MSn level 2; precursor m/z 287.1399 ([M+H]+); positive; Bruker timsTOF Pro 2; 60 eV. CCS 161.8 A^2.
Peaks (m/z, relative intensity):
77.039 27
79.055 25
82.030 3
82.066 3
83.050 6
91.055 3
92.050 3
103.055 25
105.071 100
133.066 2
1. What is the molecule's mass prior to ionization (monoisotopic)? 286.1317
2. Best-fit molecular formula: C16H18N2O3
3. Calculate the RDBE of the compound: 9
4. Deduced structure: Cc1cccc2c1OC(c1nc(C3CCOCC3)no1)C2
